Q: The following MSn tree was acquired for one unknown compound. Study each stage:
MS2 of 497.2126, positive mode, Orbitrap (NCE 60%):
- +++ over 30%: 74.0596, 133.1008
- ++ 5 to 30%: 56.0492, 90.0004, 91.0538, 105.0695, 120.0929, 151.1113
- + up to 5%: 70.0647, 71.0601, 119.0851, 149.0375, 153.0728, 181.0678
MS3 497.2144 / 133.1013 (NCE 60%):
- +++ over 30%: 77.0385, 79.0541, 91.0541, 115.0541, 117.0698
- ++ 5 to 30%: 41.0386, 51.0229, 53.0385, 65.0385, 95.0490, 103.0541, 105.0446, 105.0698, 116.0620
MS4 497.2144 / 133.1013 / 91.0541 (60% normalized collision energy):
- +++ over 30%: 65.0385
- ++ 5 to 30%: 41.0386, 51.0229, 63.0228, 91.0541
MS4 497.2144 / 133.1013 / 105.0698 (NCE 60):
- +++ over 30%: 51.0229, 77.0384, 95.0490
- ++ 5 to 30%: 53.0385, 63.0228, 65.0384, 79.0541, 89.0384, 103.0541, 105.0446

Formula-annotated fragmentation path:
C24H37N2O5S2+, minus C14H24N2O5S2 gives C10H13+, minus C3H6 gives C7H7+
C24H37N2O5S2+, minus C14H24N2O5S2 gives C10H13+, minus C2H4 gives C8H9+
ADDUCT: [M+H]+
FORMULA: C24H36N2O5S2
SMILES: Cc1cc(C)c(C)c(S(=O)(=O)NCCN(CCO)S(=O)(=O)c2c(C)c(C)cc(C)c2C)c1C
